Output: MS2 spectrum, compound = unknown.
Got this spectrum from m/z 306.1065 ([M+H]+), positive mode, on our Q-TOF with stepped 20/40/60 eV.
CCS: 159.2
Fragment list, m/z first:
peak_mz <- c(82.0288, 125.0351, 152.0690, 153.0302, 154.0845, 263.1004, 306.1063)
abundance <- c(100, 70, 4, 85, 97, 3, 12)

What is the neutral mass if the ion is [M+H]+? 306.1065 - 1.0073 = 305.0992 Da.
10 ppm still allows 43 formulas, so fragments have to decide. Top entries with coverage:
C12H14F3N3O3 +1.6 ppm, 100%
C10H11N9O3 +2.4 ppm, 100%
C14H15N3O5 -6.4 ppm, 100%
Fragment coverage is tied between C12H14F3N3O3 and C10H11N9O3; the assignment is C12H14F3N3O3 (+1.6 ppm, RDBE 6).
Working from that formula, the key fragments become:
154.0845 C6H11F3N+, loss of C6H4N2O3
153.0302 C6H5N2O3+, loss of C6H10F3N
152.0690 C6H9F3N+, loss of C6H6N2O3
125.0351 C5H5N2O2+, loss of C7H10F3NO
82.0288 C4H4NO+, loss of C8H11F3N2O2
Explained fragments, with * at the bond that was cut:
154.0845 *N1CCCC(C(F)(F)F)C1
153.0302 *C(=O)Cn1ccc(=O)[nH]c1=O
152.0690 *N1CCCC(C(F)(F)F)C1
125.0351 *Cn1ccc(=O)[nH]c1=O
It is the C12H14F3N3O3 compound drawn as O=C(Cn1ccc(=O)[nH]c1=O)N1CCCC(C(F)(F)F)C1.
